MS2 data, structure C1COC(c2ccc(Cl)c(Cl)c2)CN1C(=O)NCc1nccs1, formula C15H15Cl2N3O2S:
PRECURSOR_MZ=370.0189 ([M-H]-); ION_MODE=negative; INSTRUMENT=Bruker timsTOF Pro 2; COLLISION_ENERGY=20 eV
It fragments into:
w [below 5%]: 200.004 [C9H8Cl2N-]
m [5-30%]: 173.964 138.998 [C5H3N2OS-]
s [above 30% of base peak]: 230.014 [C10H10Cl2NO-] 186.973 [C8H5Cl2O-]
CCS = 185.8
